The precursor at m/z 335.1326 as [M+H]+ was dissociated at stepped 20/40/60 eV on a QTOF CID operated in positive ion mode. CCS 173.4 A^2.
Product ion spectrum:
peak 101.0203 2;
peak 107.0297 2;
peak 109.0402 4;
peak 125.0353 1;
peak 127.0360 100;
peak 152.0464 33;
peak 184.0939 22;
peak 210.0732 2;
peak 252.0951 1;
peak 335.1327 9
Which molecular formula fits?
C16H16F2N4O2
Give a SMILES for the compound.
Cn1ccnc(NC(=O)N(Cc2c(F)cccc2F)C2CC2)c1=O
